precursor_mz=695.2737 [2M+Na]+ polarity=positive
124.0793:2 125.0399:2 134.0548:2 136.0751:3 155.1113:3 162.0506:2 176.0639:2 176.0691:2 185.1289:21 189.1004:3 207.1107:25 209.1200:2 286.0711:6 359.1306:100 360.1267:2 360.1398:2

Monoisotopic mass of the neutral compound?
336.1409
Provide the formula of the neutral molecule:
C13H19F3N4O3
Main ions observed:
207.1107 C9H16N2NaO2+, 185.1289 C9H17N2O2+, 136.0751 C8H10NO+
Structure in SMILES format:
c1(CN2CCCC(O)(CC(=O)NC)C2)nc(CC(F)(F)F)no1
Instrument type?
Bruker timsTOF Pro 2
CE:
60 eV
CCS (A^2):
235.2
